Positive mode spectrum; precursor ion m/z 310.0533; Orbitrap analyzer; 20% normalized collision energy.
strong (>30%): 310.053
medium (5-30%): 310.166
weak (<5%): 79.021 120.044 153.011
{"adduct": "[M+H]+", "neutral_mass": "309.0460", "formula": "C17H11NO3S", "smiles": "COc1ccc2oc(=O)c(-c3nc4ccccc4s3)cc2c1"}
